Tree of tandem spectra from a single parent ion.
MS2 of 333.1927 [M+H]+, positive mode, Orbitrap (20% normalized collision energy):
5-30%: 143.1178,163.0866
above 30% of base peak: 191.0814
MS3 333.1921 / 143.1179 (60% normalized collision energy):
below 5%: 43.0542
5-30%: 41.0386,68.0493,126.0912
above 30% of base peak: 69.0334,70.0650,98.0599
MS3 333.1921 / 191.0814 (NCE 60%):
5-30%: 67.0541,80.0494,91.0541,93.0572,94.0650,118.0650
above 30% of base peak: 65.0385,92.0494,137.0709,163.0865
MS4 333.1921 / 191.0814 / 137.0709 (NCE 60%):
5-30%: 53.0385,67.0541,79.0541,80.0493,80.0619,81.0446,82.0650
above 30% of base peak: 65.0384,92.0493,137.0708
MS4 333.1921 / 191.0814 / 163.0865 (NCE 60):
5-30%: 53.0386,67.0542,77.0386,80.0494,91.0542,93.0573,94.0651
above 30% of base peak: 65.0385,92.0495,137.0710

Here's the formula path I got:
C17H25N4O3+, minus C10H10N2O2 gives C7H15N2O+
C17H25N4O3+, minus C7H14N2O gives C10H11N2O2+, minus C3H2O gives C7H9N2O+
C17H25N4O3+, minus C7H14N2O gives C10H11N2O2+, minus CO gives C9H11N2O+
formula: C17H24N4O3
smiles: CC(C(=O)NCCCN1CCCC1=O)n1nc2c(cc1=O)CCC2
